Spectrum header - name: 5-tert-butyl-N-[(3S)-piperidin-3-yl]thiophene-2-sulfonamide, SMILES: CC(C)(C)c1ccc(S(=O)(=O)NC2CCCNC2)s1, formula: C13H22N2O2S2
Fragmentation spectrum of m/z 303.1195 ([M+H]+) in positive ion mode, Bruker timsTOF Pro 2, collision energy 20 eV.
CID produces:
303.1197:999 163.0542:622 84.0810:587 133.0653:37 165.0499:33
